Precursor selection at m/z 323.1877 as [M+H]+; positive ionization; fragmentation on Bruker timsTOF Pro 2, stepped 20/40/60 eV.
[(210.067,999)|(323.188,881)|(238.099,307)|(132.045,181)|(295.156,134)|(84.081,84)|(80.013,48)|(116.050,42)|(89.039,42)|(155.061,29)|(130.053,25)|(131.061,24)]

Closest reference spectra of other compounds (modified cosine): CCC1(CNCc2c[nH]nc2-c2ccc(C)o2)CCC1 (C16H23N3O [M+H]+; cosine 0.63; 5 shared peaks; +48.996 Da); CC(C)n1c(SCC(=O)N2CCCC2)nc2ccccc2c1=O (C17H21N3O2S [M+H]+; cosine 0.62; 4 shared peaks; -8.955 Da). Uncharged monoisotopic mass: 322.1794. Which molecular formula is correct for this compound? C19H22N4O. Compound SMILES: N#CC1(c2nc(-c3cccc(CN4CCCCC4)c3)no2)CCC1. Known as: 1-(3-{3-[(piperidin-1-yl)methyl]phenyl}-1,2,4-oxadiazol-5-yl)cyclobutane-1-carbonitrile.
